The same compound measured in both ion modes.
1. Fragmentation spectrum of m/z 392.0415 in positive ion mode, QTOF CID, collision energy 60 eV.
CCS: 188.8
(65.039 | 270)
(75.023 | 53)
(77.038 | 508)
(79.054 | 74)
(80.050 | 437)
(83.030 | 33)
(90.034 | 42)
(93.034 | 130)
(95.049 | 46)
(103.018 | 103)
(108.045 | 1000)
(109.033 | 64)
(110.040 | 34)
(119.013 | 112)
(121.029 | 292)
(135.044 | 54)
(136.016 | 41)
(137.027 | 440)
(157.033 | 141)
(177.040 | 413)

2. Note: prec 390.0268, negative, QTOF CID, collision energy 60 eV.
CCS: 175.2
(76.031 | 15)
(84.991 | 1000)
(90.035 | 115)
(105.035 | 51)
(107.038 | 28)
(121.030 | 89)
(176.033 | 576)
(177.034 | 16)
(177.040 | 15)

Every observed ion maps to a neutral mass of 391.0342 from 392.0415 as [M+H]+, 391.0341 from 390.0268 as [M-H]-.
formula	C15H12F3NO6S
fragments	from the [M-H]- precursor, 176.033 C7H5F3NO-; 121.030 C7H5O2-; 105.035 C7H5O-; 90.035 C6H4N-; 84.991 CF3O-
smiles	COc1ccc(C(=O)O)cc1S(=O)(=O)Nc1ccccc1OC(F)(F)F
